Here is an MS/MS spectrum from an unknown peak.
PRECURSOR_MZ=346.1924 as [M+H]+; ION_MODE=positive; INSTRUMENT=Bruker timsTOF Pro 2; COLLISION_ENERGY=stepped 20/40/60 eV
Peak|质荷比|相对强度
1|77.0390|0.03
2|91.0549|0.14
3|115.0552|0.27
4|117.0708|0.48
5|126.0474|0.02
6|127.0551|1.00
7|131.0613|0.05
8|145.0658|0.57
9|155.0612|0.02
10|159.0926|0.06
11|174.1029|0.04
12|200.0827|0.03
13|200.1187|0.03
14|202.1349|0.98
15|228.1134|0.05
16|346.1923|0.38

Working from [M+H]+: M = 346.1924 - 1.0073 = 345.1851 Da.
37 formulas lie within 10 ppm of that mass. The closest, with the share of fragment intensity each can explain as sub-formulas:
C19H24FN3O2 -0.4 ppm, 99%
C22H23N3O +2.9 ppm, 99%
C19H27N3OS -6.8 ppm, 99%
C15H20FN9 +7.4 ppm, 85%
Parsimony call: C22H23N3O (+2.9 ppm, RDBE 13) beats C19H24FN3O2, which covers the fragments equally but needs more heteroatom kinds.
Annotated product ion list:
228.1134 C13H14N3O+, loss of C9H10
202.1349 C12H16N3+, loss of C10H8O
159.0926 C10H11N2+, loss of C12H13NO
145.0658 C10H9O+, loss of C12H15N3
131.0613 C8H7N2+, loss of C14H17NO
127.0551 C10H7+, loss of C12H17N3O
117.0708 C9H9+, loss of C13H15N3O
115.0552 C9H7+, loss of C13H17N3O
91.0549 C7H7+, loss of C15H17N3O; benzyl/tropylium
Rough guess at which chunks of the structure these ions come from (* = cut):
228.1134 *C(=O)N1CCCN(c2ccccc2C#N)CC1
202.1349 *N1CCCN(c2ccccc2C#N)CC1
145.0658 *C(=O)C1CC1c1ccccc1
117.0708 *C1CC1c1ccccc1
Everything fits N#Cc1ccccc1N1CCCN(C(=O)C2CC2c2ccccc2)CC1, a C22H23N3O molecule.
